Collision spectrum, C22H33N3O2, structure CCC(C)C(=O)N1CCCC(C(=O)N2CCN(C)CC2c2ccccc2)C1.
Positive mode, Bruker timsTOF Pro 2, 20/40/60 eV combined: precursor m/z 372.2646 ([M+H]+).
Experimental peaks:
(84.081,29)
(112.076,37)
(126.092,6)
(128.107,5)
(134.097,10)
(138.092,19)
(155.118,12)
(160.112,3)
(168.139,5)
(177.139,11)
(196.134,8)
(239.176,29)
(253.191,2)
(288.207,4)
(372.266,100)
CCS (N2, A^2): 188.7
